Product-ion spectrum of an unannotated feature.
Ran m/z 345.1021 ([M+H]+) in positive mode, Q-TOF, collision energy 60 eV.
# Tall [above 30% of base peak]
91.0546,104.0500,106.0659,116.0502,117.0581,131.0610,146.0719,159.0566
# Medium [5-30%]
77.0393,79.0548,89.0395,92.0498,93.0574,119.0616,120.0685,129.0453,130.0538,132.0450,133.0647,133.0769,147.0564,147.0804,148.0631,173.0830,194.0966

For [M+H]+ the neutral molecule weighs 345.1021 - 1.0073 = 344.0948.
Of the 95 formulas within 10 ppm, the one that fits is C16H16N4O3S (+1.5 ppm, RDBE 11).
Explaining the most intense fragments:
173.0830 C9H9N4+, loss of C7H8O3S
159.0566 C9H7N2O+, loss of C7H10N2O2S
146.0719 C8H8N3+, loss of C8H9NO3S
106.0659 C7H8N+, loss of C9H9N3O3S
104.0500 C7H6N+, loss of C9H11N3O3S
91.0546 C7H7+, loss of C9H10N4O3S
77.0393 C6H5+, loss of C10H12N4O3S; phenyl
The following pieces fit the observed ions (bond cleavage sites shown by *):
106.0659 *Nc1cccc(*)c1C
104.0500 *Nc1cccc(*)c1C
91.0546 *c1ccc(C)cc1
77.0393 *c1ccc(*)cc1
The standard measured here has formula C16H16N4O3S and structure Cc1ccc(S(=O)(=O)Nc2cccc(-n3cn[nH]c3=O)c2C)cc1.
